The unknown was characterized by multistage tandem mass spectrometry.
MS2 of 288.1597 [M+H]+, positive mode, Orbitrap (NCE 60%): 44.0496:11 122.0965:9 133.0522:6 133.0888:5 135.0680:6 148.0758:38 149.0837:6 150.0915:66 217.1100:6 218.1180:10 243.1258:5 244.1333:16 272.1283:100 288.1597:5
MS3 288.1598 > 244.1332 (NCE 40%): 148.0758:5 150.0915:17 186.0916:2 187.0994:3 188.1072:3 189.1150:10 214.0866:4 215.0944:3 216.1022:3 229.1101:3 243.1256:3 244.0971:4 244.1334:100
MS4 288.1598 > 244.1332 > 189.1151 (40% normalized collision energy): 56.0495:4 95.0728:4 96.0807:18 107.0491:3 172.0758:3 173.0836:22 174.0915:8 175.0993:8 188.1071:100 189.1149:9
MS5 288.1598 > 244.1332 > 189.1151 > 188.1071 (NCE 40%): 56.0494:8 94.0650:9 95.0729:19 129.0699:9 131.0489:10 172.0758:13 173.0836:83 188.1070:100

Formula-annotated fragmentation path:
C17H22NO3+ -(C2H4O)-> C15H18NO2+ -(C3H3O)-> C12H15NO+ -(H)-> C12H14NO+
Neutral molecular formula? C17H21NO3. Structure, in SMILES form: COc1ccc(C23CCC(=O)C=C2N(C)CC3)cc1OC. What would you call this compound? D7-Mesembrenone.
